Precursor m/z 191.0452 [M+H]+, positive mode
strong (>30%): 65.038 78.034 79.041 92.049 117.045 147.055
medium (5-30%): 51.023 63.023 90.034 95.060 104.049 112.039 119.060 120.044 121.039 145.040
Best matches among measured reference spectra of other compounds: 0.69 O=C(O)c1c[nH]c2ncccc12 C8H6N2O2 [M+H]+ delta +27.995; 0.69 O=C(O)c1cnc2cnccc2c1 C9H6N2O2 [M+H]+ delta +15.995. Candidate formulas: C9H6N2O3 (+0.4 ppm), C7H8F2N2S (+1.6 ppm), C6H10ClF3O (+3.7 ppm), C4H9F3N2OS (-4.4 ppm), C5H10F3O2P (+4.6 ppm). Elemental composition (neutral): C9H6N2O3. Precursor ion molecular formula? C9H7N2O3+. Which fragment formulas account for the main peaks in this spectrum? 147.055 C8H7N2O+; 145.040 C8H5N2O+; 119.060 C7H7N2+; 117.045 C7H5N2+. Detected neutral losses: CO2 (carbon dioxide) to 147.055; CH2O2 (formic acid (or H2O + CO)) to 145.040. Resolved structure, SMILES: O=C(O)c1c[nH]c2ccncc2c1=O. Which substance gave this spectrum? 4-HYDROXY-1,6-NAPHTHYRIDINE-3-CARBOXYLIC ACID. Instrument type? Orbitrap ID-X. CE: 60% (normalized).
